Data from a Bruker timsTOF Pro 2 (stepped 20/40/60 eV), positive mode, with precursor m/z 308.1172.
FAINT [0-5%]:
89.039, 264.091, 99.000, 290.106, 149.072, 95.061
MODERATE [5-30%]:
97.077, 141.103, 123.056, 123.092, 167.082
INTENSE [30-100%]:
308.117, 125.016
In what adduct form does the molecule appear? [M+H]+. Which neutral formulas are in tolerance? C14H23Cl2NO2 (-2.2 ppm), C15H18ClN3O2 (+3.8 ppm), C9H19F2NO8 (+6.7 ppm), C9H17N5O7 (-9.4 ppm); 41 CHNOPSFCl formulas within 10 ppm. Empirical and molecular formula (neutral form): C15H18ClN3O2. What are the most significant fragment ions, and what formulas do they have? 141.103 C7H13N2O+; 125.016 C7H6Cl+; 123.092 C7H11N2+; 123.056 C6H7N2O+; 97.077 C5H9N2+. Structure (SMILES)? Cc1nn(CCO)c(C)c1C(=O)NCc1ccccc1Cl.
